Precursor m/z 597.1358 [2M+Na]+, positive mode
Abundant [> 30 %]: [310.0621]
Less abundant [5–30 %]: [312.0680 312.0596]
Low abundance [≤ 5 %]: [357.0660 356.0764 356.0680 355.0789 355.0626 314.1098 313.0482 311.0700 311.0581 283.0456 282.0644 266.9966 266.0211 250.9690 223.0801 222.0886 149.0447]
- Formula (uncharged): C13H15ClFNO3
- Tentative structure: O=C(COc1ccc(Cl)cc1)N1CC(F)CC1CO
- Instrument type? Bruker timsTOF Pro 2
- Which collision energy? 20/40/60 eV combined
- Collision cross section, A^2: 221.2
